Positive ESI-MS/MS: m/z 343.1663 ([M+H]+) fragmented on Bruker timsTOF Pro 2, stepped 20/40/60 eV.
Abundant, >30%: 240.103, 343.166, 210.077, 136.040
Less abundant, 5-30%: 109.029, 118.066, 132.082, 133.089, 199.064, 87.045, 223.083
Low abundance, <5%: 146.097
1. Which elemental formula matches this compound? C19H22N2O4
2. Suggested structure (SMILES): COC(=O)CCNC(=O)c1ccoc1CN1c2ccccc2CC1C
